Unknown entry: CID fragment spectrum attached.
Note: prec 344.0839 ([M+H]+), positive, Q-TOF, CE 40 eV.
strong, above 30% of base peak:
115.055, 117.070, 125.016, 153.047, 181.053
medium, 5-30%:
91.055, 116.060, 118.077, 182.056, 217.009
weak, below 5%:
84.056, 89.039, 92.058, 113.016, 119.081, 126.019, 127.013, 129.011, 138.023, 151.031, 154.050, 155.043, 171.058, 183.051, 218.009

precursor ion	C14H19ClN3O3S+
fragments	125.016 C7H6Cl+; 117.070 C9H9+; 115.055 C9H7+
formula	C14H18ClN3O3S
smiles	Cc1nc(CN(C)S(=O)(=O)c2cc(C(C)C)ccc2Cl)no1
name	2-chloro-N-methyl-N-[(5-methyl-1,2,4-oxadiazol-3-yl)methyl]-5-(propan-2-yl)benzene-1-sulfonamide
